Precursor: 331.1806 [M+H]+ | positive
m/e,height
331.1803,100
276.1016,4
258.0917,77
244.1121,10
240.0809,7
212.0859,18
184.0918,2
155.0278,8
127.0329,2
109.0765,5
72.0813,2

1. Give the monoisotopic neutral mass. 330.1726
2. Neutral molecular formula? C14H26N4O3S
3. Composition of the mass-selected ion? C14H27N4O3S+
4. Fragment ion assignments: 258.0917 C10H16N3O3S+; 244.1121 C10H18N3O2S+; 212.0859 C9H14N3OS+
5. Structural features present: amide; sulfonamide; pyrazole
6. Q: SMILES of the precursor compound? CCN(CC)S(=O)(=O)c1c(C)nn(CC(=O)NCCC)c1C
7. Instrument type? Bruker timsTOF Pro 2
8. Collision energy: 20 eV
9. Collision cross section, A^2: 180.8
